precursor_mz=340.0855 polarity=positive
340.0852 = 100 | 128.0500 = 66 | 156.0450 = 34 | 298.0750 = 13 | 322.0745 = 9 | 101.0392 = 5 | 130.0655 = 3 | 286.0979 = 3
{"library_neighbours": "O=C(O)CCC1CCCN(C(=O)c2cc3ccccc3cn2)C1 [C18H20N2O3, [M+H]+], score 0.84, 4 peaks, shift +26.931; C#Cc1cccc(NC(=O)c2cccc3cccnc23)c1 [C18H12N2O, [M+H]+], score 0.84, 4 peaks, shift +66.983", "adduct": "[M+H]+", "formula": "C18H14ClN3O2", "fragments": "322.0745 C18H13ClN3O+; 298.0750 C16H13ClN3O+; 156.0450 C10H6NO+; 130.0655 C9H8N+; 128.0500 C9H6N+", "neutral_losses": "H2O (water) to 322.0745; C2H2O (ketene) to 298.0750", "groups": "amide; benzene ring; pyridine; aryl chloride", "smiles": "CC(=O)Nc1cc(NC(=O)c2cncc3ccccc23)ccc1Cl", "name": "N-(4-chloro-3-acetamidophenyl)isoquinoline-4-carboxamide", "instrument": "Bruker timsTOF Pro 2", "collision_energy": "stepped 20/40/60 eV", "ccs": "172.9"}
